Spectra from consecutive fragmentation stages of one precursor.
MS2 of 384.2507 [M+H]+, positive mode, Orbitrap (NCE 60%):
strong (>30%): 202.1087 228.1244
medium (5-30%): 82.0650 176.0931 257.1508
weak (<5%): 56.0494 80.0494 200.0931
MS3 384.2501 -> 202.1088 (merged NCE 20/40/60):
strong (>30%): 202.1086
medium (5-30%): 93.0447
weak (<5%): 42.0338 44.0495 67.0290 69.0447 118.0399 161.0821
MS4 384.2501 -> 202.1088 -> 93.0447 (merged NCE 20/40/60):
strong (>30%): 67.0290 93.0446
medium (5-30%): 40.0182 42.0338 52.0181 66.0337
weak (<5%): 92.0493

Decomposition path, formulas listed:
C20H30N7O+ -(C10H18N2O)-> C10H12N5+ -(C5H7N3)-> C5H5N2+
1. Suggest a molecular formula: C20H29N7O
2. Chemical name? 2-{4-[2-methyl-6-(1H-pyrazol-1-yl)pyrimidin-4-yl]piperazin-1-yl}-1-(4-methylpiperidin-1-yl)ethan-1-one
3. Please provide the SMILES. Cc1nc(N2CCN(CC(=O)N3CCC(C)CC3)CC2)cc(-n2cccn2)n1
